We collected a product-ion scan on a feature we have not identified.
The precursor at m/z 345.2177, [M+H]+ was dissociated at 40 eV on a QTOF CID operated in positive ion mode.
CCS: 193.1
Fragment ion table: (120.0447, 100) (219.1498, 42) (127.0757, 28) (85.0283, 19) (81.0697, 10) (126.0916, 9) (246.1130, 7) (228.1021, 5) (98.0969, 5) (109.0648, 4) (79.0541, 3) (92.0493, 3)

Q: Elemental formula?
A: C20H28N2O3
Q: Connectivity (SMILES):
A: O=C(CCC1CCCO1)Nc1ccc(C(=O)N2CCCCCC2)cc1
Q: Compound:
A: N-[4-(azepane-1-carbonyl)phenyl]-3-(oxolan-2-yl)propanamide
